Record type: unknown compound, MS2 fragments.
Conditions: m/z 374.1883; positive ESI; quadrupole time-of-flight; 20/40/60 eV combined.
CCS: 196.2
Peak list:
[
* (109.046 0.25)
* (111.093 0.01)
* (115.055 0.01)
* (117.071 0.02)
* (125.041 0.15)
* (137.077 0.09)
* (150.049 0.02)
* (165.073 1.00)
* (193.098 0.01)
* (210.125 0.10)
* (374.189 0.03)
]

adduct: [M+H]+
neutral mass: 373.1802
fragments: 165.073 C10H10FO+; 137.077 C9H10F+; 125.041 C7H6FO+; 109.046 C7H6F+
formula: C20H24FN3O3
rdbe: 10
name: 3-(3-cyclopentyl-1,2,4-oxadiazol-5-yl)-N-(8-fluoro-2,3,4,5-tetrahydro-1-benzoxepin-5-yl)propanamide
smiles: O=C(CCc1nc(C2CCCC2)no1)NC1CCCOc2cc(F)ccc21
